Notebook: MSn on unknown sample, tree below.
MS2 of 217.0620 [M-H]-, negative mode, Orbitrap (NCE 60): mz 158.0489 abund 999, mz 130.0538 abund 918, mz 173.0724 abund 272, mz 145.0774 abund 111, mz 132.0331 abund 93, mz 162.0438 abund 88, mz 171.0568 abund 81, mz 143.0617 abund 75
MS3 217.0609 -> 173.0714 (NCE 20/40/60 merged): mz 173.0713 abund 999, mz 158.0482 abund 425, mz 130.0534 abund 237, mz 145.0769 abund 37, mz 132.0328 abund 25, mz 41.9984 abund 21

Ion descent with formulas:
C11H9N2O3- -(CO2)-> C10H9N2O-
Formula	C11H10N2O3
Smiles	O=C(O)CCc1nc2ccccc2[nH]c1=O
